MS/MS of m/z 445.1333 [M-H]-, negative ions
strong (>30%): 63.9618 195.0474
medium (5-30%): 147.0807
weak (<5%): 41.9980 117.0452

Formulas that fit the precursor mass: C19H29Cl2N4O2P (+0.1 ppm), C23H26O7S (+1.5 ppm), C24H22N4O3S (-1.5 ppm); 137 CHNOPSFCl formulas within 5 ppm. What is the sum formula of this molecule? C24H22N4O3S. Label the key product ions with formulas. 63.9618 O2S-. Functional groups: aniline nitrogen; sulfonamide; benzene ring; pyridine. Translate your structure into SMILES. c1(-c2noc(Cc3ccccc3NS(=O)(=O)c3ccc4c(c3)CCCC4)n2)cccnc1. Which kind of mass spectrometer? Orbitrap ID-X. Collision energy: 60% (normalized).
